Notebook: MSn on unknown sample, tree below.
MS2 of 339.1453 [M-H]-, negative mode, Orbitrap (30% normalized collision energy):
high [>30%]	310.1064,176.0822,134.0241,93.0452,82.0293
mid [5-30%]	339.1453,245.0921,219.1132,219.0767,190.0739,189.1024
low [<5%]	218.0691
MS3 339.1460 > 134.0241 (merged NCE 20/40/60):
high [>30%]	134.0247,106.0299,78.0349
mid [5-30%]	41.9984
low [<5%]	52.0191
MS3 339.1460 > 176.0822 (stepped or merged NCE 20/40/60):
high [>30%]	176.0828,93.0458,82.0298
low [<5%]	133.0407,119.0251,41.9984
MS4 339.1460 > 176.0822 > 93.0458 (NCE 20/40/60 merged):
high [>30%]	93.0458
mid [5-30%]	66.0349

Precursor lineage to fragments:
C18H19N4O3- -(C11H15N3O)-> C7H4NO2-
C18H19N4O3- -(C9H9NO2)-> C9H10N3O- -(C4H5NO)-> C5H5N2-
formula: C18H20N4O3
smiles: CCOc1ccc(NC(=O)N2CCN(c3cccnc3)C(=O)C2)cc1
